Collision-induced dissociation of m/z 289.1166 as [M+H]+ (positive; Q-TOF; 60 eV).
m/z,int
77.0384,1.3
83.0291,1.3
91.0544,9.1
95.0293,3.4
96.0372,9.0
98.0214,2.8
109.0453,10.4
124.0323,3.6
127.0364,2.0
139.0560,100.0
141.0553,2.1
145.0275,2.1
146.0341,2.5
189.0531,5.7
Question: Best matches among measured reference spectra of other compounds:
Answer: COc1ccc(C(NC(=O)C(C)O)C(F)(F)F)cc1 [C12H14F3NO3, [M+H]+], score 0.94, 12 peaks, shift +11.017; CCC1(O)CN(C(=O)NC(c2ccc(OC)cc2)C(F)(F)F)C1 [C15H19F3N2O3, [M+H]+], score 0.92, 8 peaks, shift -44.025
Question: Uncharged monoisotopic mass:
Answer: 288.1086
Question: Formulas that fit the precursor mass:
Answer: C13H15F3N2O2 (+2.6 ppm), C8H16ClF3N6 (+5.6 ppm), C15H16N2O4 (-5.8 ppm), C9H22FN2O3PS (+7.1 ppm); 34 CHNOPSFCl formulas within 10 ppm
Question: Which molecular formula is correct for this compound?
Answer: C13H15F3N2O2
Question: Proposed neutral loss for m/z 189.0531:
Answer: C4H8N2O
Question: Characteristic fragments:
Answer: 91.0544 = benzyl/tropylium
Question: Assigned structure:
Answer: FC(F)(F)C(NC(=O)NCC=C)c1ccc(OC)cc1
